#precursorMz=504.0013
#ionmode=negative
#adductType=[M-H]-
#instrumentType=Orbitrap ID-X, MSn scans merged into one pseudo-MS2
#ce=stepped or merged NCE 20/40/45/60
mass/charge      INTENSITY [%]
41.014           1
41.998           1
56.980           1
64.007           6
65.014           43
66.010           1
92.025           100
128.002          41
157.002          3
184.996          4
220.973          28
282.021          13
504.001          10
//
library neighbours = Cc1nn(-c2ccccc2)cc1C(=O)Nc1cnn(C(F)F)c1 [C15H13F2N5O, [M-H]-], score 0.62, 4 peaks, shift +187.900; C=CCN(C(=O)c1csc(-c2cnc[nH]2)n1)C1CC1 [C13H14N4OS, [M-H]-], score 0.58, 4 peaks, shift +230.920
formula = C17H12Cl2F3N7O2S
fragments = 128.002 C4H3ClN3-; 92.025 C4H2N3-
class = Diazines / Pyrimidines and pyrimidine derivatives
smiles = CC(NC(=O)c1ncnc(N)c1Cl)c1ncc(C(=O)Nc2cc(C(F)(F)F)c(Cl)cn2)s1
